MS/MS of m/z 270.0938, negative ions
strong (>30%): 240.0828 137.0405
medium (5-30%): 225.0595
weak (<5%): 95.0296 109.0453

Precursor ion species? [M-H]-
Which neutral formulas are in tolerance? C16H14FNO2 (+0.8 ppm), C11H15ClFN5 (+4.0 ppm), C9H11F2N7O (+6.5 ppm); 26 CHNOPSFCl formulas within 10 ppm
What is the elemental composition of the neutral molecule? C16H14FNO2
Any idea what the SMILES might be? c1ccc(C(=O)NC2(c3ccccc3)COC2)cc1F
Instrument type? Bruker timsTOF Pro 2
Energy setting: 20 eV
